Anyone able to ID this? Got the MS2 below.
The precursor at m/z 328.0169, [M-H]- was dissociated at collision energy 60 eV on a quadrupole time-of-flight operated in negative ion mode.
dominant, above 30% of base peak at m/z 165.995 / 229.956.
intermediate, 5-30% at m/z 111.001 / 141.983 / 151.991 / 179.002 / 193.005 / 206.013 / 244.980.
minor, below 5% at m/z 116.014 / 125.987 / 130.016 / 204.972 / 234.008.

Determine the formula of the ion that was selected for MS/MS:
C12H11ClN3O4S-
Annotate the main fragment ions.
229.956 C10HClN3S-; 111.001 C6H4Cl-
Q: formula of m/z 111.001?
C6H4Cl-
What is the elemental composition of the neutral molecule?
C12H12ClN3O4S
Structure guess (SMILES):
COc1cnc(NS(=O)(=O)c2ccc(OC)c(Cl)c2)nc1
Identify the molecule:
3-chloro-4-methoxy-N-(5-methoxypyrimidin-2-yl)benzene-1-sulfonamide
